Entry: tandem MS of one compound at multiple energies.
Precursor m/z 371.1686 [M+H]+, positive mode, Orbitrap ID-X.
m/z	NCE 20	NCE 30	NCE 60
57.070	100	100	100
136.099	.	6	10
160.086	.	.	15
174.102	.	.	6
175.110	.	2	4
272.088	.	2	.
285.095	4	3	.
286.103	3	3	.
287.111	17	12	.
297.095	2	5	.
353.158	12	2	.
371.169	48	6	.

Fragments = 353.158 C17H20F3N4O+, 287.111 C12H14F3N4O+, 57.070 C4H9+
Formula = C17H21F3N4O2
Smiles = CN(C)c1ccc(NC(=O)C(C)(C)C)c(Cc2nnc(C(F)(F)F)o2)c1
